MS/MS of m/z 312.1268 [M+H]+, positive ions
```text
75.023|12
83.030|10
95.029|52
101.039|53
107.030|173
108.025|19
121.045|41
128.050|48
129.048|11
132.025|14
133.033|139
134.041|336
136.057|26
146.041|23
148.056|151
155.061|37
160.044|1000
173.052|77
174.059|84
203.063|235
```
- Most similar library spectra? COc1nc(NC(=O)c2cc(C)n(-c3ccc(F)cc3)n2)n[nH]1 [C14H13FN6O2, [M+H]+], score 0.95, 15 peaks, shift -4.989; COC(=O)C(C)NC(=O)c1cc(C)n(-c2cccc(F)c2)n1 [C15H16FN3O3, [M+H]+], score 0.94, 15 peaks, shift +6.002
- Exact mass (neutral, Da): 311.1182
- MolecularFormula: C16H14FN5O
- For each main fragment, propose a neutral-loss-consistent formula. 203.063 C11H8FN2O+; 174.059 C10H7FN2+; 173.052 C10H6FN2+; 160.044 C9H5FN2+; 95.029 C6H4F+
- Structure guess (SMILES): Cc1cc(C(=O)NCc2cnccn2)nn1-c1ccc(F)cc1
- Which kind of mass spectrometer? Bruker timsTOF Pro 2
- Which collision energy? 60 eV
- CCS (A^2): 174.7
